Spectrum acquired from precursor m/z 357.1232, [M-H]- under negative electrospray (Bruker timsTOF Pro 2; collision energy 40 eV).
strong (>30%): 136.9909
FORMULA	C17H19ClN6O
PRECURSOR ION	C17H18ClN6O-
GROUPS	amide, nitrile, pyridine, piperidine, pyrazole, aryl chloride
SMILES	Cc1cc(N2CCCC(NC(=O)c3ncc(C#N)cc3Cl)C2)n(C)n1
